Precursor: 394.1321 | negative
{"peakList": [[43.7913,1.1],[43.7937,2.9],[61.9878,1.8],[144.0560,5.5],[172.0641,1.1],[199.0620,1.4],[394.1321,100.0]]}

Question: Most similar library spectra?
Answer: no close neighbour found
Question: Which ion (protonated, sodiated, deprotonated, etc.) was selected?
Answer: [M-H]-
Question: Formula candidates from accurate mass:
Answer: C20H18FN5O3 (0.0 ppm), C15H27ClF4NO2P (-2.6 ppm), C11H27ClFN5O5S (-3.0 ppm), C9H21ClF3N9O3 (-3.6 ppm), C15H26F5NOS2 (+4.5 ppm); 61 CHNOPSFCl formulas within 5 ppm
Question: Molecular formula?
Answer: C20H18FN5O3
Question: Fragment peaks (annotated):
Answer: 144.0560 C8H6N3-
Question: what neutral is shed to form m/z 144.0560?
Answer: C12H11FN2O3
Question: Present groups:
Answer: amide, methoxy, benzene ring, pyridine, pyrazole, aryl fluoride
Question: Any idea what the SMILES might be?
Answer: O1N=C(c2ccc(OC)c(F)c2)CC1CNC(=O)c1cn[nH]c1-c1ccncc1
Question: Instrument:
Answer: Orbitrap ID-X
Question: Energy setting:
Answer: NCE 20
